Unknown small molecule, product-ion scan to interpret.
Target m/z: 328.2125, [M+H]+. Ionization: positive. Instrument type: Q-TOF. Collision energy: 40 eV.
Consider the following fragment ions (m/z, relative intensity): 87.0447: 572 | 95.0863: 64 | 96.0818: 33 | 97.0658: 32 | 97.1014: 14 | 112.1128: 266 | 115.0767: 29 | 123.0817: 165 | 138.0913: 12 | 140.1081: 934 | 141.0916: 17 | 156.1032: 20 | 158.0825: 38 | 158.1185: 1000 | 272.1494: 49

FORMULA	C17H29NO5
GROUPS	ester; amide; piperidine
SMILES	CC1CCC(C(=O)OC(C)(C)C)C(C)N1C(=O)C1COCCO1
